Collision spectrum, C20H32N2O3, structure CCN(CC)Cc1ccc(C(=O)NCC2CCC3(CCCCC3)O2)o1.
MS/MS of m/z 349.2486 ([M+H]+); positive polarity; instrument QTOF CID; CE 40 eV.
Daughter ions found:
+++ (> 30 %)	133.1016	91.0545	81.0334	109.0288
++ (5–30 %)	83.0491	105.0701	95.0859	121.1017	119.0860	93.0701	137.0968	100.0397	79.0541	125.0237	176.1081	131.0861	107.0861	151.1120	67.0544	112.0398
Ion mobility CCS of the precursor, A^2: 197.1
